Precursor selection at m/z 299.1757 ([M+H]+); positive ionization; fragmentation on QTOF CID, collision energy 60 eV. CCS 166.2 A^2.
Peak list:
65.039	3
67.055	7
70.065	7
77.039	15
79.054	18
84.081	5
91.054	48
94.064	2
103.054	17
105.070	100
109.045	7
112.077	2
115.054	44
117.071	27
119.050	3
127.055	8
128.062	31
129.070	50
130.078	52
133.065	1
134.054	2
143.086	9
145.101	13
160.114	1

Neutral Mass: 298.1681
Fragments: 143.086 C11H11+, 129.070 C10H9+, 128.062 C10H8+, 91.054 C7H7+, 77.039 C6H5+
Diagnostic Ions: 91.054 = benzyl/tropylium; 77.039 = phenyl
Formula: C18H22N2O2
Rdbe: 9
Groups: amide, benzene ring
Smiles: CC(=O)NCCC(=O)NC(C)Cc1ccc2ccccc2c1
